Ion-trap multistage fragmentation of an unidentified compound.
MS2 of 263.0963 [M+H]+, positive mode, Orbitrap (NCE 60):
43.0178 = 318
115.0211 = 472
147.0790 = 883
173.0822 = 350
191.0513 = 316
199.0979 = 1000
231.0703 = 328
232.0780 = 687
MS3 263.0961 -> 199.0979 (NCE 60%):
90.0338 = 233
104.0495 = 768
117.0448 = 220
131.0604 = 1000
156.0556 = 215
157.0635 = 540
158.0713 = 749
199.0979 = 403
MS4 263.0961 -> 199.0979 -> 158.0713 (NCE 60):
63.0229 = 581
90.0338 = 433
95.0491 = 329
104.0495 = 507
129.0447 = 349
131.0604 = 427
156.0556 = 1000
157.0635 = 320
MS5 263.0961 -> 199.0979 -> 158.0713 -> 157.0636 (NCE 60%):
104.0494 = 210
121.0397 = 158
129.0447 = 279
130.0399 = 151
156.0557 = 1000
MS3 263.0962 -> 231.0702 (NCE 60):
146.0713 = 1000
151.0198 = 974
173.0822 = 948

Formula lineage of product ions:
C12H15N4OS+ -(CH4OS)-> C11H11N4+ -(C2H3N)-> C9H8N3+ -(H)-> C9H7N3+
C12H15N4OS+ -(CH4O)-> C11H11N4S+
Question: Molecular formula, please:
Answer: C12H14N4OS
Question: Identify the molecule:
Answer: Thiochrome
Question: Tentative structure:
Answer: CC1=C(CCO)SC2=Nc3nc(C)ncc3CN21
